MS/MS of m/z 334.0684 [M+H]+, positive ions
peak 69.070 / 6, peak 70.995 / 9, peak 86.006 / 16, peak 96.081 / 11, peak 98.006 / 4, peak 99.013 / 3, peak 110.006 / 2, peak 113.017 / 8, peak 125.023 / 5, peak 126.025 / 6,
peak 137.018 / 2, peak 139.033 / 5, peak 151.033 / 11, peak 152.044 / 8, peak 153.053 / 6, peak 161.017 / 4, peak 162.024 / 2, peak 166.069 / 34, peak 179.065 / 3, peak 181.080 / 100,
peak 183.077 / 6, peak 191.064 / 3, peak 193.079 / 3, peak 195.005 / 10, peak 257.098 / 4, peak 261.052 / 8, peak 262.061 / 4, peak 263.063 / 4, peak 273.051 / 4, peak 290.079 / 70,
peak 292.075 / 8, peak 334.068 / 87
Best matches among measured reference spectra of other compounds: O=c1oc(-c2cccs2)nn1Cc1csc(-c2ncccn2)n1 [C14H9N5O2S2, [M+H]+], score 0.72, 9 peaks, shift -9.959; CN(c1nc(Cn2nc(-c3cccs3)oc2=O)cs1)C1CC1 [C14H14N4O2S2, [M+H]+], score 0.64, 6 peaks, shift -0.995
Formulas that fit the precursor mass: C15H15N3O2S2 (+1.7 ppm), C16H16NO3PS (+6.8 ppm), C8H15F3N5O2PS (-7.5 ppm); 84 CHNOPSFCl formulas within 10 ppm
Which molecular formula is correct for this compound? C15H15N3O2S2
Report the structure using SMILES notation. O=c1oc(-c2cccs2)nn1Cc1csc(C2CCCC2)n1
Which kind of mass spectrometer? Bruker timsTOF Pro 2
Energy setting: stepped 20/40/60 eV
Collision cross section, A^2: 177.5
